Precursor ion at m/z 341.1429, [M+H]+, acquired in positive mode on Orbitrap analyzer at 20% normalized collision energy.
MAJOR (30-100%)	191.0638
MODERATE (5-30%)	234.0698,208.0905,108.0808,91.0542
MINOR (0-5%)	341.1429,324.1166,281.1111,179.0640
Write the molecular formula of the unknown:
C18H20N4OS
Best-matching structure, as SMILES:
Cn1cc(-c2ccc(CCNC(=O)NCc3ccccc3)s2)cn1
